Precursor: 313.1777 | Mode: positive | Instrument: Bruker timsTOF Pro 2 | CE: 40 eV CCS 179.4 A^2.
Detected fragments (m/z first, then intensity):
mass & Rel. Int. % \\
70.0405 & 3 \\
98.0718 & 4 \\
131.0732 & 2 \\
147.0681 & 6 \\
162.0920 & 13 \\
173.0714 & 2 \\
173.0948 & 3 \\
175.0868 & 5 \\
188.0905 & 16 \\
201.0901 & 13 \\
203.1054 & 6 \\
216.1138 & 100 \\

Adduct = [M+H]+
Formula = C16H20N6O
Smiles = C(Nc1ncc(-c2ccc(OC)cc2)n1C)c1ncnn1CC
Name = N-[(1-ethyl-1H-1,2,4-triazol-5-yl)methyl]-5-(4-methoxyphenyl)-1-methyl-1H-imidazol-2-amine
